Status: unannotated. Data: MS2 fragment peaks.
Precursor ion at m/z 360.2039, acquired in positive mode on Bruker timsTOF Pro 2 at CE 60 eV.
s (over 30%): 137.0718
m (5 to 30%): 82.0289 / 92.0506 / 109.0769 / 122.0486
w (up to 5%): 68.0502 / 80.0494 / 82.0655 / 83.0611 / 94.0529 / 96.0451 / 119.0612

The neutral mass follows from [M+H]+ as 360.2039 - 1.0073 = 359.1966 Da.
Of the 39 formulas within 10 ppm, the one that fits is C18H25N5O3 (+2.5 ppm, RDBE 9).
So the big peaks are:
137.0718 C7H9N2O+, loss of C11H17N3O2
109.0769 C6H9N2+, loss of C12H17N3O3
92.0506 C6H6N+, loss of C12H20N4O3
82.0655 C5H8N+, loss of C13H18N4O3
82.0289 C4H4NO+, loss of C14H22N4O2
The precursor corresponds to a C18H25N5O3 species with structure CCc1nn(C)cc1C(=O)N1CCCCC1c1nnc(C2CCCO2)o1.
